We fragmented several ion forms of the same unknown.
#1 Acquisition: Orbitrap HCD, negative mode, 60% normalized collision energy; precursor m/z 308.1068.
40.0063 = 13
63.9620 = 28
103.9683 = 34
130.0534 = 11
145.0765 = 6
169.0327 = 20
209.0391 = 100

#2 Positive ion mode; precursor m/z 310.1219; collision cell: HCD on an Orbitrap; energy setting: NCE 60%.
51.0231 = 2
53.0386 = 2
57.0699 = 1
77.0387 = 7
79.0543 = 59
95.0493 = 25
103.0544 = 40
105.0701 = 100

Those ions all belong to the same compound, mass 309.1141 from 308.1068 as [M-H]-, 309.1146 from 310.1219 as [M+H]+.
FORMULA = C14H19N3O3S
FRAGMENTS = from the [M+H]+ precursor, 105.0701 C8H9+; 103.0544 C8H7+; 79.0543 C6H7+; 77.0387 C6H5+
SMILES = O=S(=O)(Nc1nnc(C(C)(C)C)o1)c1ccccc1CC
